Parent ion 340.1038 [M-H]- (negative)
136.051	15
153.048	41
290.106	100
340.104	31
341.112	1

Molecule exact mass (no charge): 341.1106. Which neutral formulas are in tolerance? C8H20Cl2F3N7 (+0.4 ppm), C16H18ClF2N3O (+1.3 ppm), C14H23ClF2NO2P (-3.6 ppm); 67 CHNOPSFCl formulas within 10 ppm. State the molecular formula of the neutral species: C16H18ClF2N3O. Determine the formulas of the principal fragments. 290.106 C15H17ClN3O-, 153.048 C9H10Cl-, 136.051 C6H6N3O-. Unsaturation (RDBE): 8. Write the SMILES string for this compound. CC(C)(C(=O)NCCc1nccn1C(F)F)c1cccc(Cl)c1. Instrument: Bruker timsTOF Pro 2. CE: 20/40 eV combined. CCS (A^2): 178.1.
